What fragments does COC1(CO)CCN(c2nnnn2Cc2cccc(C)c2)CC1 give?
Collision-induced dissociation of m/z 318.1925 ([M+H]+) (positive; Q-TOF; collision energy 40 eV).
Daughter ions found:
(77.039, 5) C6H5+, (79.055, 6) C6H7+, (103.055, 5) C8H7+, (105.070, 100) C8H9+
(145.077, 2)
Collision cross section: 173.8
